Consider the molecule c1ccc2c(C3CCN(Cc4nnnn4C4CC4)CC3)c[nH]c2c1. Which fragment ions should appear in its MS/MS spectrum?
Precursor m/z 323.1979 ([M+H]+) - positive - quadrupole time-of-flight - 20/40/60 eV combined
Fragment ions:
weak [≤ 5 %]: [130.0656 [C9H8N+],155.0735 [C11H9N+],184.1128 [C13H14N+]]
medium [5–30 %]: [115.0550 [C9H7+],142.0662 [C10H8N+],170.0973 [C12H12N+]]
strong [> 30 %]: [213.1391 [C14H17N2+]]
